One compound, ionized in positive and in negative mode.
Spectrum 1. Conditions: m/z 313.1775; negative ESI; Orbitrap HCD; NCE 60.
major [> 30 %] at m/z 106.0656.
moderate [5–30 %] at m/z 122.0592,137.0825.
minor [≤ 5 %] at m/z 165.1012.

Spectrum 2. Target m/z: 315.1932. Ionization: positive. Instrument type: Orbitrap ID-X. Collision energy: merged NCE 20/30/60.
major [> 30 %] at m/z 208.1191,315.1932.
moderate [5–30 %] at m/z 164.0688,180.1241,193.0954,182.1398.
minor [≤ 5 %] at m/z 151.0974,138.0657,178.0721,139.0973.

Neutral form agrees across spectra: 314.1848 from 313.1775 as [M-H]-, 314.1859 from 315.1932 as [M+H]+.
What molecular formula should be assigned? C16H22N6O. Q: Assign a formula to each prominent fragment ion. from the [M-H]- precursor, 137.0825 C6H9N4-, 106.0656 C7H8N-. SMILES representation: Cc1ccccc1NC(=O)Nc1cnc(N(C)C)nc1N(C)C.
